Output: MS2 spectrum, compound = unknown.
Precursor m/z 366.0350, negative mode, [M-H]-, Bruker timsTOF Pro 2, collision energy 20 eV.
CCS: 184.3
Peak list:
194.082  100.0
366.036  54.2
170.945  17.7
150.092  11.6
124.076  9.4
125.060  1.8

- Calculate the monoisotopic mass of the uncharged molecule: 367.0419
- What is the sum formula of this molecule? C16H18BrNO4
- Annotated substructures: carboxylic acid; amide; benzene ring; aryl bromide
- Deduced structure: c1cc(Br)ccc1OC(CNC(=O)C1CC=CCC1)C(=O)O
